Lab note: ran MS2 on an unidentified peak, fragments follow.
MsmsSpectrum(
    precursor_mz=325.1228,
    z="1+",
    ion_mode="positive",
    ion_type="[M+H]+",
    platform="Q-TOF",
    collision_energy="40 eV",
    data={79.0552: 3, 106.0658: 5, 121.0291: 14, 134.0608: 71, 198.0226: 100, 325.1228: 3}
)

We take [M+H]+, so the intact neutral weighs 325.1228 - 1.0073 = 324.1155 Da.
61 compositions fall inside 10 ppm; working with C15H20N2O4S (+3.5 ppm; RDBE 7).
Fragment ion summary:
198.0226 C8H8NO3S+, loss of C7H13NO
134.0608 C8H8NO+, loss of C7H13NO3S
121.0291 C7H5O2+, loss of C8H16N2O2S
106.0658 C7H8N+, loss of C8H13NO4S
Proposed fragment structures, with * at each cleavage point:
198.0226 *C(=O)c1ccc(S(=O)(=O)NC)cc1
So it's CNS(=O)(=O)c1ccc(C(=O)N2CCC3(CCOC3)C2)cc1, which fits C15H20N2O4S.
